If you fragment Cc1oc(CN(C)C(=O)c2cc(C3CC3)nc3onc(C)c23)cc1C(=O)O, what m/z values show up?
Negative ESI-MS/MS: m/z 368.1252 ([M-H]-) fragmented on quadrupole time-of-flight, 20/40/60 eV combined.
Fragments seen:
medium (5-30%) at m/z 132.046 [C8H6NO-]	137.024 [C7H5O3-]	146.062	173.072 [C10H9N2O-]	201.068 [C11H9N2O2-].
tall (30-100%) at m/z 230.094 [C12H12N3O2-]	324.136 [C18H18N3O3-]	368.126 [C19H18N3O5-].
